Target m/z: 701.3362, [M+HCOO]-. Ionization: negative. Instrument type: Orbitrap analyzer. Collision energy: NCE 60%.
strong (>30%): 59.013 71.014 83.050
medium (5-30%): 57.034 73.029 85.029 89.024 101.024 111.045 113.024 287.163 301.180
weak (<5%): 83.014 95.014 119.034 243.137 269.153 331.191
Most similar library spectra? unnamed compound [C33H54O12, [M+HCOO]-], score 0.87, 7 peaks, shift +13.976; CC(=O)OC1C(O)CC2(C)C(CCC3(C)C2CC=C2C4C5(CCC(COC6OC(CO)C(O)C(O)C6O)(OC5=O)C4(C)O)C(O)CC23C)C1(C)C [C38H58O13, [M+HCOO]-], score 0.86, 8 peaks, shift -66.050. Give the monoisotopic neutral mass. 656.3408. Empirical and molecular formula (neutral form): C33H52O13. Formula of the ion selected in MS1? C34H53O15-. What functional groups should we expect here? ketone; alcohol; glycoside; steroid-type tetracycle. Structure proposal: CC(O)(C(=O)C1CC1(CO)COC1OC(CO)C(O)C(O)C1O)C1C(O)CC2C3CC=C4CC(O)CC(O)C4(C)C3C(O)CC21C.
